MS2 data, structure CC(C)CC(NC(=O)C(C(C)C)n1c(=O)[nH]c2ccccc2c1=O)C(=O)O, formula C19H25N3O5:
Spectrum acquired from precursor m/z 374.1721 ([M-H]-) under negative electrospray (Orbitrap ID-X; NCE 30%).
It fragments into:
strong (>30%): 130.0862 199.0860 242.0916
medium (5-30%): 243.0755 312.1696
weak (<5%): 255.0987
